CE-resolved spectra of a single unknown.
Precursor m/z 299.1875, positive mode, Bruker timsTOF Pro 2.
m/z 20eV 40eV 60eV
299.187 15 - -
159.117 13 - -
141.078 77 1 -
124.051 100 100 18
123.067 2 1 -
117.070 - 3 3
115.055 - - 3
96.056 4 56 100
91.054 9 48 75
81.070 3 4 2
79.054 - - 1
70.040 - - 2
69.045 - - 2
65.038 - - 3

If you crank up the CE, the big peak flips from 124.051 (C5H6N3O+) to 96.056 (C4H6N3+).
Note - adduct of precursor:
[M+H]+
Can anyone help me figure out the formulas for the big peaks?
159.117 C12H15+; 141.078 C5H9N4O+; 124.051 C5H6N3O+; 96.056 C4H6N3+; 91.054 C7H7+
State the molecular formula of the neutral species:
C17H22N4O
Tentative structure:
n1c[nH]c(CCC(=O)NC2(Cc3ccccc3)CCCC2)n1
